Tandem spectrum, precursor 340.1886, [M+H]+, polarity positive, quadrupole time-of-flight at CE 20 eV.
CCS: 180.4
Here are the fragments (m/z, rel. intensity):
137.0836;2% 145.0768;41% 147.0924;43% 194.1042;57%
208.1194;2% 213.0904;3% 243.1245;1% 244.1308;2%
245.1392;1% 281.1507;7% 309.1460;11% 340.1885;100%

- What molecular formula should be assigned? C17H21N7O
- Which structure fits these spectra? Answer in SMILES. CNC(=O)C1Cn2c(C)nnc2CN1Cc1nc2ccccc2n1C
